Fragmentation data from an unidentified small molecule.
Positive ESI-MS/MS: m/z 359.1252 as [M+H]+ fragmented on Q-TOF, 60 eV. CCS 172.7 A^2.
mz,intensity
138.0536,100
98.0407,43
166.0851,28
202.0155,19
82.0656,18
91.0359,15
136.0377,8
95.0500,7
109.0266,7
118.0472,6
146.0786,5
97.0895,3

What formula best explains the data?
C13H21F3N2O4S
What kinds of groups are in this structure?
amide; alcohol; sulfonamide; pyrrolidine; trifluoromethyl
SMILES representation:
CN(C)S(=O)(=O)C1CN(C(=O)C(O)C2CCC2)CC1C(F)(F)F
